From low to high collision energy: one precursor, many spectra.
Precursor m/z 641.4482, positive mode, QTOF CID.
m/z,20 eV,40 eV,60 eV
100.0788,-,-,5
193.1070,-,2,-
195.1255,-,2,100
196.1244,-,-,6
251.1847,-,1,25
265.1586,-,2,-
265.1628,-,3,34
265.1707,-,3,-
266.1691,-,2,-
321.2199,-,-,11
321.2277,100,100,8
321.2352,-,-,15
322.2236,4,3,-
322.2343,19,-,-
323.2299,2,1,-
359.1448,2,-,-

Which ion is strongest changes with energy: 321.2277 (C17H29N4O2+) at the low end, 195.1255 (C9H15N4O+) at the high end.
Question: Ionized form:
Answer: [2M+H]+
Question: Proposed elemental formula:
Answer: C17H28N4O2
Question: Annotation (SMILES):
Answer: CC(C)COc1cncc(N2CCCN(C(=O)C(C)C)CC2)n1
